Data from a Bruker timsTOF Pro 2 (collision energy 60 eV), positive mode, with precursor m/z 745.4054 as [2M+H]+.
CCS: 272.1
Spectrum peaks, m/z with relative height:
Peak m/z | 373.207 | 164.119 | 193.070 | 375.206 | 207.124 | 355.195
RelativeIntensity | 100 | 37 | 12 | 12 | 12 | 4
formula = C20H28N4OS
fragments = 373.207 C20H29N4OS+; 355.195 C20H27N4S+; 207.124 C10H15N4O+; 193.070 C11H13OS+; 164.119 C9H14N3+
smiles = c12cc(C(=O)NCCc3nnc4n3CCCCC4)sc1CCCCCC2
